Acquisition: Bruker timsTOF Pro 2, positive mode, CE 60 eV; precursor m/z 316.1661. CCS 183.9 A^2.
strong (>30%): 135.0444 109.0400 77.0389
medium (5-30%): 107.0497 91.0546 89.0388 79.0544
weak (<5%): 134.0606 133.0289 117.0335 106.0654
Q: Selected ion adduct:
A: [M+H]+
Q: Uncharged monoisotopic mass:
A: 315.1583
Q: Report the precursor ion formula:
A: C17H22N3O3+
Q: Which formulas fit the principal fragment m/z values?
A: 135.0444 C8H7O2+; 109.0400 C5H5N2O+; 107.0497 C7H7O+; 89.0388 C7H5+; 77.0389 C6H5+
Q: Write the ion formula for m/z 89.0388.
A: C7H5+
Q: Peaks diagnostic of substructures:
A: 91.0546 = benzyl/tropylium, 77.0389 = phenyl
Q: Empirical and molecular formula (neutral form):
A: C17H21N3O3
Q: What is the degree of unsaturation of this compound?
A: 9
Q: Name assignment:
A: 3-{[(1-tert-butyl-5-methyl-1H-pyrazol-3-yl)formamido]methyl}benzoic acid
Q: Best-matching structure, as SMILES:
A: Cc1cc(C(=O)NCc2cccc(C(=O)O)c2)nn1C(C)(C)C
